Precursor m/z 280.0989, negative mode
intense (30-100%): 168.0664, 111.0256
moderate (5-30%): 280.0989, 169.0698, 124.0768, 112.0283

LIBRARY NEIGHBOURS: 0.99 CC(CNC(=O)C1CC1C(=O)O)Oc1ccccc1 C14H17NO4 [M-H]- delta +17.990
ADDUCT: [M-H]-
CANDIDATE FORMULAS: C14H16FNO4 (-0.6 ppm), C8H17FN5O3P (+3.1 ppm), C8H20N5O2PS (-4.8 ppm), C7H13F2N7O3 (+4.9 ppm); 26 CHNOPSFCl formulas within 10 ppm
FORMULA: C14H16FNO4
PRECURSOR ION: C14H15FNO4-
FRAGMENTS: 168.0664 C8H10NO3-; 124.0768 C7H10NO-; 111.0256 C6H4FO-
GROUPS: carboxylic acid, amide, benzene ring, aryl fluoride
SMILES: CC(CNC(=O)C1CC1C(=O)O)Oc1ccccc1F
INSTRUMENT: Bruker timsTOF Pro 2
COLLISION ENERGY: 20 eV
CCS: 165.8
